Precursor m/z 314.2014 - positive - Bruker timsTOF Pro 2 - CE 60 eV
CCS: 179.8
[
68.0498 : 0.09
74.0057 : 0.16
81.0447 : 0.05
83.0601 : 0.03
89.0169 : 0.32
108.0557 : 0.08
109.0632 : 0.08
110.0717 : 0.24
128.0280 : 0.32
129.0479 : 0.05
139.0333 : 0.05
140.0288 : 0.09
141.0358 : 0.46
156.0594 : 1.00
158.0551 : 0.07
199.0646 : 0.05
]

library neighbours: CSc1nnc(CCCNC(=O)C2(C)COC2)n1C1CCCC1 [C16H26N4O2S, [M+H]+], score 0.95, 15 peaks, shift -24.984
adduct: [M+H]+
formula: C14H27N5OS
fragments: 199.0646 C7H11N4OS+; 156.0594 C6H10N3S+; 140.0288 C5H6N3S+; 139.0333 C6H7N2S+; 128.0280 C4H6N3S+; 83.0601 C4H7N2+; 81.0447 C4H5N2+; 68.0498 C4H6N+
name: 1-{3-[4-(2-methylpropyl)-5-(methylsulfanyl)-4H-1,2,4-triazol-3-yl]propyl}-3-(propan-2-yl)urea
smiles: CSc1nnc(CCCNC(=O)NC(C)C)n1CC(C)C
